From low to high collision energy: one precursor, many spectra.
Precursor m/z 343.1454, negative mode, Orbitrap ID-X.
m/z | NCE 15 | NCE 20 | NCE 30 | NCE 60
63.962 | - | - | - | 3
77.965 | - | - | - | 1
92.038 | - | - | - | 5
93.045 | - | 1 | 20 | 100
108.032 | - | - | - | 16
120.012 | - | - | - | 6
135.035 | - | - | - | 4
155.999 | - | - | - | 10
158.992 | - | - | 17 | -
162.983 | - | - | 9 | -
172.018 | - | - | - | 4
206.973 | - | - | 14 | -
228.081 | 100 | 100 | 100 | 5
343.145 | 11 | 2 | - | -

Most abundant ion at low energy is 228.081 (C9H14N3O2S-); at high energy it is 93.045 (C5H5N2-).
1. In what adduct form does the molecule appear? [M-H]-
2. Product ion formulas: 228.081 C9H14N3O2S-, 155.999 C5H4N2O2S-, 93.045 C5H5N2-
3. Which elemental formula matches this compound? C14H24N4O4S
4. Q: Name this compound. 1-[5-(tert-butylsulfamoyl)pyridin-2-yl]-3-[(2R)-1-hydroxybutan-2-yl]urea
5. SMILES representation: C(C)C(CO)NC(=O)Nc1ccc(S(=O)(=O)NC(C)(C)C)cn1
